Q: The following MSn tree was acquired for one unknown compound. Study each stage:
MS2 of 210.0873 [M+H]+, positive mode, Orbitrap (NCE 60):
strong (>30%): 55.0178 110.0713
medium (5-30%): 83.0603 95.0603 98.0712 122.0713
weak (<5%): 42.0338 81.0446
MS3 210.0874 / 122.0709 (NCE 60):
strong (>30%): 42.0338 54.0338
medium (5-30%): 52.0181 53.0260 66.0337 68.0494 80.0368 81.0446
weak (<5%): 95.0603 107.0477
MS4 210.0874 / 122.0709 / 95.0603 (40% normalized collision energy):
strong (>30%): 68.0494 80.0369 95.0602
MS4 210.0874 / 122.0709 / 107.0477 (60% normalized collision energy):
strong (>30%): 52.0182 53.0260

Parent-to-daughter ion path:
C9H12N3O3+, minus C3H4O3 gives C6H8N3+, minus CHN gives C5H7N2+
C9H12N3O3+, minus C3H4O3 gives C6H8N3+, minus CH3 gives C5H5N3+
- Assigned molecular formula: C9H11N3O3
- Translate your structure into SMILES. Cc1cc2n(n1)CCC(=O)N2CC(=O)O
